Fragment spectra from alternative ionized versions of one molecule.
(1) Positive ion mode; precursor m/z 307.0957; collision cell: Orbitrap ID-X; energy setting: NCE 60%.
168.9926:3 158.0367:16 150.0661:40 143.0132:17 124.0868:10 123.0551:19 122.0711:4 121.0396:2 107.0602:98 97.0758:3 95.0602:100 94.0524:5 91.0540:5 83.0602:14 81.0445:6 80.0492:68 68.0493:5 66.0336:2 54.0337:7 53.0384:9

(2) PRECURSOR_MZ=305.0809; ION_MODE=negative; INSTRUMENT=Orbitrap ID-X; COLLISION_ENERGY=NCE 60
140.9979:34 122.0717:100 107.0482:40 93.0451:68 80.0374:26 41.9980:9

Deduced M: 306.0884 from 307.0957 as [M+H]+, 306.0882 from 305.0809 as [M-H]-.
formula: C14H15ClN4O2
fragments: from the [M+H]+ precursor, 158.0367 C7H9ClNO+, 150.0661 C7H8N3O+, 107.0602 C6H7N2+, 95.0602 C5H7N2+, 80.0492 C5H6N+
name: N-(5-CHLORO-2-METHOXYPHENYL)-1H,4H,5H,6H,7H-IMIDAZO[4,5-C]PYRIDINE-5-CARBOXAMIDE
smiles: COc1ccc(Cl)cc1NC(=O)N1CCc2nc[nH]c2C1
